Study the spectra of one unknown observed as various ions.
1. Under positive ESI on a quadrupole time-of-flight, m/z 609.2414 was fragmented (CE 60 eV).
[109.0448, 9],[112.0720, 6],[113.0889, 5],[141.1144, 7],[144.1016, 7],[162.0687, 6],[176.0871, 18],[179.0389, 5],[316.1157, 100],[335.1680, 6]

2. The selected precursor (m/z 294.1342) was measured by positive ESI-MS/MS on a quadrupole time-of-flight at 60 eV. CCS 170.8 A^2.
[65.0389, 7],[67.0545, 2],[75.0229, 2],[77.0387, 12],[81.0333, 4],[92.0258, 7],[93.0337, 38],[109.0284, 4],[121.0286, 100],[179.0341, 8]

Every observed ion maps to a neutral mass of 293.1261 from 609.2414 as [2M+Na]+; 293.1269 from 294.1342 as [M+H]+.
{"formula": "C15H19NO5", "fragments": "from the [2M+Na]+ precursor, 316.1157 C15H19NNaO5+; 162.0687 C10H10O2+; 144.1016 C7H14NO2+; 112.0720 C4H11NNaO+", "smiles": "COC1CCCC1NC(=O)c1ccc(OCC(=O)O)cc1"}
